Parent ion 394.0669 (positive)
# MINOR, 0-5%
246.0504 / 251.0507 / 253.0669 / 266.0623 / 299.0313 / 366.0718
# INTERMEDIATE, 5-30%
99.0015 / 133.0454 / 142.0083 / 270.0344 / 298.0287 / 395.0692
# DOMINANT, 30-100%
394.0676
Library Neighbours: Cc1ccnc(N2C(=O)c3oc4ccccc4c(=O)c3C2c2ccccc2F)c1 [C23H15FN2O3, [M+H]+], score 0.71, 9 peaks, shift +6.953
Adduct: [M+H]+
Neutral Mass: 393.0583
Formula: C20H12FN3O3S
Smiles: Cc1nnc(N2C(=O)c3oc4ccccc4c(=O)c3C2c2ccc(F)cc2)s1
Instrument: Bruker timsTOF Pro 2
Collision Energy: 20/40/60 eV combined
Ccs: 186.1
